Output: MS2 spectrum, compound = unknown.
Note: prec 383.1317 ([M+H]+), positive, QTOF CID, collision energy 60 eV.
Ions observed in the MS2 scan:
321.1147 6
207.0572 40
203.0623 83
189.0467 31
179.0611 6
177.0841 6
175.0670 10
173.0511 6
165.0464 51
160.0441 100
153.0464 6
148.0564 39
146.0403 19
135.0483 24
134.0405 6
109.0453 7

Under [M+H]+, neutral M equals 383.1317 - 1.0073 = 382.1244 Da.
Against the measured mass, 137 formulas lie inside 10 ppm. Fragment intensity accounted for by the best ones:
C11H18F3N8O2P +0.5 ppm, 100%
C21H20FN2O2P -0.6 ppm, 100%
C20H16F2N4O2 +0.8 ppm, 100%
C13H16F2N10S -1.0 ppm, 100%
C17H17F3N4O3 -2.2 ppm, 100%
Tied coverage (C20H16F2N4O2 / C13H16F2N10S). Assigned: C20H16F2N4O2 | +0.8 ppm | RDBE 14
Going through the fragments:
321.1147 C18H14FN4O+, loss of C2H3FO
207.0572 C10H8FN2O2+, loss of C10H9FN2
179.0611 C9H8FN2O+, loss of C11H9FN2O
175.0670 C10H8FN2+, loss of C10H9FN2O2
165.0464 C8H6FN2O+, loss of C12H11FN2O
153.0464 C7H6FN2O+, loss of C13H11FN2O
146.0403 C9H5FN+, loss of C11H12FN3O2
134.0405 C8H5FN+, loss of C12H12FN3O2
109.0453 C7H6F+, loss of C13H11FN4O2; fluorobenzyl
Explained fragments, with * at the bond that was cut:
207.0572 *C(=O)Nc1cc2c(cc1F)NC(=O)CC2
179.0611 *Nc1cc2c(cc1F)NC(=O)CC2
175.0670 *c1ccn(-c2ccc(F)cc2C)n1
109.0453 *c1ccc(F)cc1C
Answer: C20H16F2N4O2, Cc1cc(F)ccc1-n1ccc(C(=O)Nc2cc3c(cc2F)NC(=O)CC3)n1
